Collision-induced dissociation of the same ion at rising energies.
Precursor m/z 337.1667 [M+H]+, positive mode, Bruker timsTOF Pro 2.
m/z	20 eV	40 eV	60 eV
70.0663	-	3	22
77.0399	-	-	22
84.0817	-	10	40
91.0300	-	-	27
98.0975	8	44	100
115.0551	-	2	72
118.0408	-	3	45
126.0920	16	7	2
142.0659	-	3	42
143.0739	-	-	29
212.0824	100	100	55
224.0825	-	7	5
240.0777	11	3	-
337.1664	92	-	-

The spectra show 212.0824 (C12H10N3O+) as the strongest signal at low energy, with 98.0975 (C6H12N+) taking its place at high energy.
Write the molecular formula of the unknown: C19H20N4O2. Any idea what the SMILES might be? c1(Oc2ccccc2)ccc(-c2noc(C3CCCN(C)C3)n2)cn1.
